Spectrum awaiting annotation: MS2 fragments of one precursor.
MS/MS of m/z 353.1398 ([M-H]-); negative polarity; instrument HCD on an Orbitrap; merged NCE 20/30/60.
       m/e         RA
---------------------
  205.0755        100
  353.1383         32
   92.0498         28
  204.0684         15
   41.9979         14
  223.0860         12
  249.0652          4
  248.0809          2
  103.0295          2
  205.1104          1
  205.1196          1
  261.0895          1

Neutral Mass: 354.1481
Precursor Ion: C22H17N4O-
Fragments: 205.0755 C14H9N2-, 204.0684 C14H8N2-, 92.0498 C6H6N-, 41.9979 CNO-
Diagnostic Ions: 41.9979 = cyanate
Formula: C22H18N4O
Rdbe: 16
Groups: amide, benzene ring, pyridine
Smiles: O=C(NCCc1ccncc1)c1cc(-c2ccccn2)nc2ccccc12
